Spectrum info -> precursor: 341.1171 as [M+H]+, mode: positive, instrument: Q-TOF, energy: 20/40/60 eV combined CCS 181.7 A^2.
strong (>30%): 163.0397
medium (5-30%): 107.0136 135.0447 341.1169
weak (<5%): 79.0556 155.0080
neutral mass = 340.1093
precursor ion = C15H21N2O5S+
fragments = 163.0397 C9H7O3+; 135.0447 C8H7O2+; 107.0136 C6H3O2+
formula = C15H20N2O5S
rdbe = 7
groups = amide; sulfonamide; benzene ring; piperidine
smiles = CS(=O)(=O)NC1CCN(C(=O)c2ccc3c(c2)OCCO3)CC1
name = N-[1-(2,3-dihydro-1,4-benzodioxine-6-carbonyl)piperidin-4-yl]methanesulfonamide
